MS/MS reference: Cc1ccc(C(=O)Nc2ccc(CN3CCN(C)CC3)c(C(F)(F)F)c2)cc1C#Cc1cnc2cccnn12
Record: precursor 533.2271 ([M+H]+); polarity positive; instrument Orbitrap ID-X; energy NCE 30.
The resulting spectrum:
99.091[3] (C5H11N2+)
101.107[35] (C5H13N2+)
260.081[100] (C16H10N3O+)
